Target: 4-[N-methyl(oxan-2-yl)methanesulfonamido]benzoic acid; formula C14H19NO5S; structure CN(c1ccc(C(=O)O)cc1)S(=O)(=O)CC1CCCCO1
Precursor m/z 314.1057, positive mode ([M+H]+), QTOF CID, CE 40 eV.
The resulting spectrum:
77.039 (3);
79.055 (6);
81.070 (7);
106.065 (9);
134.060 (63);
150.055 (37);
151.063 (100);
164.071 (6)
CCS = 170.1
